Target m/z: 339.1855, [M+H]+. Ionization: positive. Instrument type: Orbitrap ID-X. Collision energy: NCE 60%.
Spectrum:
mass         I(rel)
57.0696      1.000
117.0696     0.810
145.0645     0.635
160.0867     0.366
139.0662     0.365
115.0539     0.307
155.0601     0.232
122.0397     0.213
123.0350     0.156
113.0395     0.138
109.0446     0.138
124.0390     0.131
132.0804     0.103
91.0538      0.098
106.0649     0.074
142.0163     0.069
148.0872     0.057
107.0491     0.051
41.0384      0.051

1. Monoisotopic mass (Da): 338.1794
2. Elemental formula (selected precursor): C21H24FN2O+
3. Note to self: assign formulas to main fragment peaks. 155.0601 C10H7N2+, 145.0645 C10H9O+, 139.0662 C7H8FN2+, 122.0397 C7H5FN+, 117.0696 C9H9+, 115.0539 C9H7+, 109.0446 C7H6F+, 57.0696 C4H9+
4. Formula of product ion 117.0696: C9H9+
5. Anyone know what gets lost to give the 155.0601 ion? C11H17FO
6. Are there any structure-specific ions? 109.0446 = fluorobenzyl, 91.0538 = benzyl/tropylium, 57.0696 = butyl cation
7. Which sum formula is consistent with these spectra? C21H23FN2O
8. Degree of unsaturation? 11
9. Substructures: amide, benzene ring, aryl fluoride
10. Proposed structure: CC(C)(C)c1ccc(C2CC2C(=O)NN=Cc2cccc(F)c2)cc1
